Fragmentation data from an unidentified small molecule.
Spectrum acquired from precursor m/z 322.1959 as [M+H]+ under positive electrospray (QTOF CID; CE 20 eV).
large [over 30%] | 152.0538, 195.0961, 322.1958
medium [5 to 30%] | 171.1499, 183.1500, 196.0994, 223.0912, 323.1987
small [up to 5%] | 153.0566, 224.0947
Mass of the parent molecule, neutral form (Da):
321.1875
Best-matching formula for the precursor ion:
C17H28N3OS+
What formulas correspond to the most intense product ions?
223.0912 C11H15N2OS+, 195.0961 C10H15N2S+, 152.0538 C8H10NS+
Deduce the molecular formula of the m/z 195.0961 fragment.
C10H15N2S+
What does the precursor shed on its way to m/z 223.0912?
C6H13N
What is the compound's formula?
C17H27N3OS
Total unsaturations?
6
Does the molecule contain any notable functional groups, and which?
amide; tertiary amine; piperidine; thiazole
Report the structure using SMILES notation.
CC1CCCN(C(=O)CN(C)Cc2nc3c(s2)CCCC3)C1
